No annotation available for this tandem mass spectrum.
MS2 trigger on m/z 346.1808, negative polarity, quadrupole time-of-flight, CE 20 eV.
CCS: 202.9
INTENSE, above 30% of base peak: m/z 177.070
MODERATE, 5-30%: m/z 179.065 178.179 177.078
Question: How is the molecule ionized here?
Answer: [M-H]-
Question: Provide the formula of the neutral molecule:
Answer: C15H29N3O4S
Question: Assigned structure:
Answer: COC1(CNC(=O)N2CCC(CS(N)(=O)=O)CC2)CCCCC1
